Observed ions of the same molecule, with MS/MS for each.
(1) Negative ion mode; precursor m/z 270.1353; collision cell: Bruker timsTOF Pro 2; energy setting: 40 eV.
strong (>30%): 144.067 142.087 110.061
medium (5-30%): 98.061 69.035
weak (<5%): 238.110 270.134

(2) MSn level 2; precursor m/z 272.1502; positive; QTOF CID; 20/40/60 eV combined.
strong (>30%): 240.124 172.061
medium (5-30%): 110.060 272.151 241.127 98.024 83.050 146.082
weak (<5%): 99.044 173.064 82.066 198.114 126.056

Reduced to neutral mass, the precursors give 271.1426 from 270.1353 as [M-H]-, 271.1429 from 272.1502 as [M+H]+.
formula	C13H21NO5
fragments	from the [M+H]+ precursor, 240.124 C12H18NO4+; 172.061 C7H10NO4+; 110.060 C6H8NO+; 98.024 C4H4NO2+; 83.050 C5H7O+
smiles	C1CCC1(CC(=O)N1CCC(O)(C(=O)O)CC1)OC
